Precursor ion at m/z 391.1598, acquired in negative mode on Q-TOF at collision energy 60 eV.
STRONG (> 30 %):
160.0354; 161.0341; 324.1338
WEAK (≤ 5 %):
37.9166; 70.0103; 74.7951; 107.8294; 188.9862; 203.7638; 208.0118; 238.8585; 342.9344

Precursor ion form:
[M-H]-
Give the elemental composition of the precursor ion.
C19H21F2N4O3-
What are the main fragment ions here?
324.1338 C18H18N3O3-
If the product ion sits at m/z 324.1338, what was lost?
CH3F2N
Q: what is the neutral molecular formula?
C19H22F2N4O3
Key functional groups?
amide; benzene ring; piperidine; pyrazole
Assigned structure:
NC(=O)CCC1CCCN(C(=O)c2c[nH]nc2-c2cccc(OC(F)F)c2)C1
